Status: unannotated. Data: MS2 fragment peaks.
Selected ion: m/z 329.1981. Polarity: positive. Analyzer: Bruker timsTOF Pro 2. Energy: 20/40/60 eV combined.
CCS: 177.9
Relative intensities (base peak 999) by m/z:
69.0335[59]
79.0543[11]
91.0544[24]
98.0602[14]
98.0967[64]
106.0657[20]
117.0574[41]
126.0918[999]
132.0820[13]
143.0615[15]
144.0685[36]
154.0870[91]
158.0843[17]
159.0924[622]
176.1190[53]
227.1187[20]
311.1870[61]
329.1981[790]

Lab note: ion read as [M+H]+, so M = 329.1981 - 1.0073 = 328.1908 Da.
Candidates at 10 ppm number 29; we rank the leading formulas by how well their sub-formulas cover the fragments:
C18H24N4O2 +2.7 ppm, 100%
C11H21FN10O +7.4 ppm, 96%
C9H26FN8O2P +2.4 ppm, 90%
C15H25FN4O3 -0.7 ppm, 68%
C16H29N2O3P -2.3 ppm, 64%
Peak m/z 154.0870 is consistent with C8H12NO2+, a subformula of C18H24N4O2 but not of C11H21FN10O.
Since C18H24N4O2 explains more fragment intensity than any rival, it was chosen (+2.7 ppm, RDBE 9).
Going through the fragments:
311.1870 C18H23N4O+, loss of water (H2O)
176.1190 C10H14N3+, loss of C8H11NO2
159.0924 C10H11N2+, loss of C8H14N2O2
154.0870 C8H12NO2+, loss of C10H13N3
126.0918 C7H12NO+, loss of C11H13N3O
98.0967 C6H12N+, loss of C12H13N3O2
69.0335 C4H5O+, loss of C14H20N4O
Give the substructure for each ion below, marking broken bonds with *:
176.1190 *NCc1nc2cccc(C)c2n1C
159.0924 *Cc1nc2cccc(C)c2n1C
154.0870 *C(=O)C(CC)N1CCCC1=O
126.0918 *C(CC)N1CCCC1=O
Pretty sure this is CCC(C(=O)NCc1nc2cccc(C)c2n1C)N1CCCC1=O - formula checks out as C18H24N4O2.
